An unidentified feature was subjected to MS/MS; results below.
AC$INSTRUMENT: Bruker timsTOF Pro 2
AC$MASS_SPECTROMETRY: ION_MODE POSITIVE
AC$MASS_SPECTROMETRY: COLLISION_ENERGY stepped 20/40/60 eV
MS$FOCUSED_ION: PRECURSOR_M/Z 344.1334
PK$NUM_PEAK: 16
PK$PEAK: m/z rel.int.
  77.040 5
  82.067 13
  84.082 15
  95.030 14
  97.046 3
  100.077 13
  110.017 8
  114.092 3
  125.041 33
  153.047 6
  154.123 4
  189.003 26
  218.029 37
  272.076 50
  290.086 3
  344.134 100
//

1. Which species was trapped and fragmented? [M+H]+
2. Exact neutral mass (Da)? 343.1254
3. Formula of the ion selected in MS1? C16H23FNO4S+
4. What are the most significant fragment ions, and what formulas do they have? 272.076 C12H15FNO3S+, 218.029 C8H9FNO3S+, 189.003 C7H6FO3S+
5. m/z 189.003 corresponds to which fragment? C7H6FO3S+
6. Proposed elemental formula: C16H22FNO4S
7. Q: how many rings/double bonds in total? 6
8. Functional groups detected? methoxy; sulfonamide; benzene ring; piperidine; aryl fluoride
9. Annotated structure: COc1cc(S(=O)(=O)N2CCC(OCC3CC3)CC2)ccc1F
